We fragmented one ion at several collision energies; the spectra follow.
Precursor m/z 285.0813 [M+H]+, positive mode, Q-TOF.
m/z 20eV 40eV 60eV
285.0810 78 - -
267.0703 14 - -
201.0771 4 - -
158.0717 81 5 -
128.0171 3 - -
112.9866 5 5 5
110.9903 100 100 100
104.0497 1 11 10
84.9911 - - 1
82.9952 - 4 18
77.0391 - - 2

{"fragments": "267.0703 C14H11N4S+; 158.0717 C9H8N3+; 110.9903 C5H3OS+; 82.9952 C4H3S+", "formula": "C14H12N4OS", "smiles": "O=C(NCc1nc(-c2ccccc2)n[nH]1)c1cccs1", "name": "N-[(3-phenyl-1H-1,2,4-triazol-5-yl)methyl]thiophene-2-carboxamide"}
